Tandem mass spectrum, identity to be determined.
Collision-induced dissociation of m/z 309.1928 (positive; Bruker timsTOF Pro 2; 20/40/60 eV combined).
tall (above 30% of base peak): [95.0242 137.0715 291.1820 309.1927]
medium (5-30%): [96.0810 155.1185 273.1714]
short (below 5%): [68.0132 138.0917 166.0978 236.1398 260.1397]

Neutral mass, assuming [M+H]+: 309.1928 - 1.0073 = 308.1855 Da.
Of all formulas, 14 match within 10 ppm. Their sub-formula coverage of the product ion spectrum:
C15H24N4O3 +2.2 ppm, 96%
C15H32O2S2 +3.7 ppm, 17%
C10H25ClN8O +5.0 ppm, 8%
C9H25N8O2P +5.6 ppm, 41%
C10H22F2N8O -9.5 ppm, 12%
The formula C15H24N4O3 best accounts for the observed fragments, at +2.2 ppm and RDBE 6.
Observed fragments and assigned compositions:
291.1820 C15H23N4O2+, loss of water (H2O)
273.1714 C15H21N4O+, loss of two waters (H4O2)
155.1185 C8H15N2O+, loss of C7H10N2O2
137.0715 C7H9N2O+, loss of C8H16N2O2
95.0242 C4H3N2O+, loss of C11H22N2O2
Explained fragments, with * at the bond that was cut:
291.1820 *C1(CC(=O)NC)CCCN(C(=O)c2cn(C(C)C)cn2)C1
155.1185 *N1CCCC(*)(CC(=O)NC)C1
137.0715 *C(=O)c1cn(C(C)C)cn1
95.0242 *C(=O)c1cn(*)cn1
The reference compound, CNC(=O)CC1(O)CCCN(C(=O)c2cn(C(C)C)cn2)C1, has the formula C15H24N4O3.
